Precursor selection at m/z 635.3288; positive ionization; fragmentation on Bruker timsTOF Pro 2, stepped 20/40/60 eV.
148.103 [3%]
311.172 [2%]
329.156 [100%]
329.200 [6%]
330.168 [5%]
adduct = [2M+Na]+
formula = C15H22N4O3
